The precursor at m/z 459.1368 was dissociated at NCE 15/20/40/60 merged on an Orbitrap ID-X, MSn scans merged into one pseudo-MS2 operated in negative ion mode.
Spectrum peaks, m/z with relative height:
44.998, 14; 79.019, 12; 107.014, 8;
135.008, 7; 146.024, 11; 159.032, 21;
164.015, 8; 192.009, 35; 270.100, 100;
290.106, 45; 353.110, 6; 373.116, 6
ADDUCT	[M+HCOO]-
FORMULA	C17H20F6N2O3
NAME	flecainide
SMILES	O=C(NCC1CCCCN1)c1cc(OCC(F)(F)F)ccc1OCC(F)(F)F
